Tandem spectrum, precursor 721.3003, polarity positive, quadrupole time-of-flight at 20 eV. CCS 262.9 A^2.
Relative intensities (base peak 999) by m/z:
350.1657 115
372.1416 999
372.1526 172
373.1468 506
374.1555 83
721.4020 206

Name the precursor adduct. [2M+Na]+
Formula: C19H19N5O2
